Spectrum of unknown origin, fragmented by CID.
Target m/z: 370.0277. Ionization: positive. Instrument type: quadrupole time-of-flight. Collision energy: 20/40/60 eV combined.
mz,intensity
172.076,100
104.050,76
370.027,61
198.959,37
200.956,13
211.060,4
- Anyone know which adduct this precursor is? [M+Na]+
- Best-fit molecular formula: C17H14ClNO3S
- Substructures: benzene ring, aryl chloride
- Structure, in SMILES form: Cc1oc(-c2ccccc2)nc1CS(=O)(=O)c1ccccc1Cl
